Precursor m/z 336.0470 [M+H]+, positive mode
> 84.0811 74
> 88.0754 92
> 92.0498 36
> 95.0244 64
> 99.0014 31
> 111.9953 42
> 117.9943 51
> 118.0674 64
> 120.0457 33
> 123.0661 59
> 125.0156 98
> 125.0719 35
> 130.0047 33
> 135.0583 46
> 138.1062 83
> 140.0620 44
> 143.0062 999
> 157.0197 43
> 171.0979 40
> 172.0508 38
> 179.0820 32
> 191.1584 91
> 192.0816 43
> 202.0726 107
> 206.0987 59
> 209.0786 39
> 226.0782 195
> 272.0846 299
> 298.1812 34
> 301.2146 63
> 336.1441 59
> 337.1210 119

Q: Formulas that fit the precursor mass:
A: C13H15ClFNO4S (+0.9 ppm), C13H13Cl2F2N3O (-1.9 ppm), C8H18ClN3O5S2 (+6.2 ppm), C14H5F4N5O (-9.8 ppm); 96 CHNOPSFCl formulas within 10 ppm
Q: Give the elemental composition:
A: C13H15ClFNO4S
Q: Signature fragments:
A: 125.0156 = chlorobenzyl; 84.0811 = tetrahydropyridinium (piperidine type)
Q: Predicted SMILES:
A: O=C(O)C1CCCCN1S(=O)(=O)Cc1c(F)cccc1Cl
Q: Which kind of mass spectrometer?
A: Bruker timsTOF Pro 2
Q: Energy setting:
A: 20/40/60 eV combined
Q: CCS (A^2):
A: 173.4
